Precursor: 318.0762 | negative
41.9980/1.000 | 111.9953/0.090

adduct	[M-H]-
neutral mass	319.0836
candidate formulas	C14H14ClN5O2 (-0.4 ppm), C11H18Cl2F3N3 (+1.5 ppm), C12H10FN7O3 (+1.8 ppm), C8H15F2N3O8 (+2.4 ppm), C8H14F4N5O2P (+4.2 ppm); 34 CHNOPSFCl formulas within 5 ppm
formula	C14H14ClN5O2
fragments	111.9953 C5H3ClN-; 41.9980 CNO-
diagnostic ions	41.9980 = cyanate
smiles	O=C(NCCCNC(=O)c1cccnc1Cl)c1cnccn1
instrument	Orbitrap ID-X
collision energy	60% (normalized)
